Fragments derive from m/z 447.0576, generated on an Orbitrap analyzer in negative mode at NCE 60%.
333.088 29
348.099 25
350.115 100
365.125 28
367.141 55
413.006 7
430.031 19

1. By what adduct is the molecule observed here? [M-H]-
2. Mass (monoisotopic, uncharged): 448.0663
3. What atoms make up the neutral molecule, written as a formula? C20H16N8Se
4. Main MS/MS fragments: 430.031 C20H12N7Se-; 413.006 C20H9N6Se-
5. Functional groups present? benzene ring; imidazole
6. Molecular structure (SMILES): [nH]1c(-c2ccc(-c3nc4ccc(C(=N)N)cc4[nH]3)[se]2)nc2ccc(C(=N)N)cc12
